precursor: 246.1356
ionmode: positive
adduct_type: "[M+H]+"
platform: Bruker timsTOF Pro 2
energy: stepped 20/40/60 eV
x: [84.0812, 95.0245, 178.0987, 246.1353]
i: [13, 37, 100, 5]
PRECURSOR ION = C12H16N5O+
FORMULA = C12H15N5O
RDBE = 8
GROUPS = amide, pyrrolidine, pyrazole
SMILES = O=C(c1cc[nH]n1)N1CCCC1Cn1cccn1
